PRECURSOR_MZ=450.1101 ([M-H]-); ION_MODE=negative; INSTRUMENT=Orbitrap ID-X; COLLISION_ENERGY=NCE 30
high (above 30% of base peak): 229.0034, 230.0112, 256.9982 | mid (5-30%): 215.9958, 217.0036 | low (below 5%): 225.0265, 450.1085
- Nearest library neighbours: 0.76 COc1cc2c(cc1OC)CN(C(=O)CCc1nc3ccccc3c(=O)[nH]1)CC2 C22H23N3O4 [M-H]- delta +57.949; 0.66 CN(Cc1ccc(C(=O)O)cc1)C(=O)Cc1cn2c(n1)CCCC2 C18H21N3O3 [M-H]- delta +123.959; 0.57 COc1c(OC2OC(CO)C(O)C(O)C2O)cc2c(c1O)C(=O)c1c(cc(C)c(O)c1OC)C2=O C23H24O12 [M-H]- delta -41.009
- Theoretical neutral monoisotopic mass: 451.1177
- State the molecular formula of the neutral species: C21H20F3N3O3S
- Anyone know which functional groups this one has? amide, methoxy, nitrile, thioether, benzene ring, pyridine, trifluoromethyl
- Structure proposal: COc1cc2c(cc1OC)CN(C(=O)CSc1nc(C)cc(C(F)(F)F)c1C#N)CC2
